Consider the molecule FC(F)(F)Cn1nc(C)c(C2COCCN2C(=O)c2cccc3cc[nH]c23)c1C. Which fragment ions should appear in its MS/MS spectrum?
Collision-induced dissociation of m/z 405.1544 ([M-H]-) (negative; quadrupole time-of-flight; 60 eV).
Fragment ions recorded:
116.051:100[C8H6N-] 136.065:31[C7H8N2O-] 110.042:12 160.040:6 179.063:3[C9H8FN2O-] 131.062:2 199.069:2[C9H9F2N2O-] 115.043:2
CCS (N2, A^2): 189.3
